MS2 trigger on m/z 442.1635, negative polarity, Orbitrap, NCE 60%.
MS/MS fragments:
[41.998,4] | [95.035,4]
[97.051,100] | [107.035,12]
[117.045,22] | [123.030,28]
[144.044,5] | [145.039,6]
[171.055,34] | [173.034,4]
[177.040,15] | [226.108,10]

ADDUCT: [M-H]-
NEUTRAL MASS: 443.1706
FORMULA: C23H21N7O3
FRAGMENTS: 173.034 C7H3N5O-; 145.039 C6H3N5-; 144.044 C7H4N4-; 41.998 CNO-
SMILES: O=C(CC1NC(=O)c2ccccc2NC1=O)Nc1n[nH]c(CCc2c[nH]c3ccccc23)n1
